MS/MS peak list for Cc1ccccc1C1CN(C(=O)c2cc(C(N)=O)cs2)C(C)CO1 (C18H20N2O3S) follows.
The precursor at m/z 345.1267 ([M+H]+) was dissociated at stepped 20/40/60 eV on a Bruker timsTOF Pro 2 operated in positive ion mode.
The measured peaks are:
WEAK (below 5%) at m/z 126.0019; 95.0130; 82.9948.
MEDIUM (5-30%) at m/z 345.1275; 212.0381; 110.9902; 227.0536; 186.0498; 135.9857; 86.0601; 171.0269; 185.0421; 184.0351; 174.1285; 330.0986; 155.9917; 120.0083.
STRONG (above 30% of base peak) at m/z 153.9964; 328.1004.
Ion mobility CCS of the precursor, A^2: 174.7
